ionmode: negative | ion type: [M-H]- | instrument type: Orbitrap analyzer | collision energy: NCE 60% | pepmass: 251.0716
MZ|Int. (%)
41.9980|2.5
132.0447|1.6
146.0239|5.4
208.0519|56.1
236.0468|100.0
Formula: C16H12O3
Name: anisindione
Smiles: COc1ccc(C2C(=O)c3ccccc3C2=O)cc1
